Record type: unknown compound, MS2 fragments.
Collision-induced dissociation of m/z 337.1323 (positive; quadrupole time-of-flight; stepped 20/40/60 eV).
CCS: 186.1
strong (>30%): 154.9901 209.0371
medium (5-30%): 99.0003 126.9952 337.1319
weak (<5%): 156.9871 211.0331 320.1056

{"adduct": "[M+H]+", "neutral_mass": "336.1241", "formula": "C17H21ClN2O3", "groups": "amide; lactam; benzene ring; aryl chloride", "smiles": "N1C(=O)CCC(NC(=O)c2ccc(OC3CCC3)cc2Cl)C1C"}
